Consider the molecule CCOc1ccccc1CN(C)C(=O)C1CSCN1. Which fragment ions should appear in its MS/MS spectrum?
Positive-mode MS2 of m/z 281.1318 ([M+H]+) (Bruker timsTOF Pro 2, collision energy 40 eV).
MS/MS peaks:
(135.0809 513)
(117.0704 60)
(115.0549 40)
(107.0862 141)
(107.0495 273)
(105.0705 40)
(91.0545 999)
(88.0217 27)
(79.0546 51)
(77.0390 50)
Collision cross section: 163.6
